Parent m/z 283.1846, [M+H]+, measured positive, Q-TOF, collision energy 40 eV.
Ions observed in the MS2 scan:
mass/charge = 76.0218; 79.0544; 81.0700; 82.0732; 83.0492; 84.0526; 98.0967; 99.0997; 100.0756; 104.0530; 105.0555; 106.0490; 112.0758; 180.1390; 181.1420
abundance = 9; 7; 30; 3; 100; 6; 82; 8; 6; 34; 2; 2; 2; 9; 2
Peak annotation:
180.1390 C11H18NO+; 104.0530 C4H10NS+; 98.0967 C6H12N+; 83.0492 C5H7O+; 81.0700 C6H9+
Assigned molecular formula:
C15H26N2OS
Which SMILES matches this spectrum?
CC1CC1C(=O)NCC1(N2CCSCC2)CCCC1
